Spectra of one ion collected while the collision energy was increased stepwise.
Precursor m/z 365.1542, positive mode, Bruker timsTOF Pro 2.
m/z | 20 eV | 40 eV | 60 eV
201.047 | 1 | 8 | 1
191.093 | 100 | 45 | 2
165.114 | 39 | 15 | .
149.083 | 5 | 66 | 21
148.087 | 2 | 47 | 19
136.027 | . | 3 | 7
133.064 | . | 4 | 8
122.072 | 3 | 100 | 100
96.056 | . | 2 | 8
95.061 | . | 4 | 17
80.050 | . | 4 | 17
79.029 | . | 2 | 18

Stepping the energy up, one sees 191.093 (C9H11N4O+) lose its lead to 122.072 (C6H8N3+).
adduct: [M+H]+
fragments: 191.093 C9H11N4O+; 165.114 C8H13N4+; 149.083 C7H9N4+; 148.087 C8H10N3+; 122.072 C6H8N3+; 95.061 C5H7N2+; 80.050 C5H6N+; 79.029 C4H3N2+
formula: C16H18F2N6O2
smiles: O=C(Nc1cccnc1OCC(F)F)N1CCN(c2ncccn2)CC1
name: N-[2-(2,2-difluoroethoxy)pyridin-3-yl]-4-(pyrimidin-2-yl)piperazine-1-carboxamide
